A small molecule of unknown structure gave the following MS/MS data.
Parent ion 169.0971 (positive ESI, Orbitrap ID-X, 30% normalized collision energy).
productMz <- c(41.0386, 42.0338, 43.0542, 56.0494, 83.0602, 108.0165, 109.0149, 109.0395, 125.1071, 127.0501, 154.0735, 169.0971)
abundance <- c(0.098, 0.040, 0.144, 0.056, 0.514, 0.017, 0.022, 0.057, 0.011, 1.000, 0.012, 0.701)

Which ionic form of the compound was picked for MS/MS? [M+H]+. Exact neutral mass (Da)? 168.0899. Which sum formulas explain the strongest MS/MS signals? 127.0501 C5H7N2O2+, 83.0602 C4H7N2+, 43.0542 C3H7+. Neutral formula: C8H12N2O2. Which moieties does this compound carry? carboxylic acid, pyrazole. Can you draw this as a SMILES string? CC(C)c1cc(C(=O)O)n(C)n1.
